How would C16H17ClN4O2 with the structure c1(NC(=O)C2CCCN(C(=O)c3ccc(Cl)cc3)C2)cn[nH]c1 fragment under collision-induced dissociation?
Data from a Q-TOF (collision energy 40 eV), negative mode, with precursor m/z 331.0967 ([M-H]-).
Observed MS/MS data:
ProductMz, Abund
82.0415, 0.077
94.0416, 0.168
108.0208, 0.289
110.0614, 0.047
111.0006, 0.536
153.0104, 0.116
154.0061, 0.084
154.9902, 0.227
164.0827, 0.228
176.0834, 0.029
180.0224, 1.000
222.0691, 0.196
236.0499, 0.022
331.0980, 0.086
Ion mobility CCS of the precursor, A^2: 178.8
